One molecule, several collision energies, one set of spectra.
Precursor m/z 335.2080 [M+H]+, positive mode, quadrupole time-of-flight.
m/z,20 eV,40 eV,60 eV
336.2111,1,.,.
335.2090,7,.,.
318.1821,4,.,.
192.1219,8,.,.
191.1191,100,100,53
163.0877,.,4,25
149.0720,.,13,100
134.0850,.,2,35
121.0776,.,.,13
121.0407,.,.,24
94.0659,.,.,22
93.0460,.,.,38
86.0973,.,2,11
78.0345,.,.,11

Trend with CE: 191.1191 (C11H15N2O+) dominant early, 149.0720 (C8H9N2O+) dominant late.
{"formula": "C17H26N4O3", "name": "(2S,4S)-1-{6-[ethyl(propyl)amino]pyridine-3-carbonyl}-4-methoxypyrrolidine-2-carboxamide", "smiles": "CCCN(CC)c1ccc(C(=O)N2CC(OC)CC2C(N)=O)cn1"}
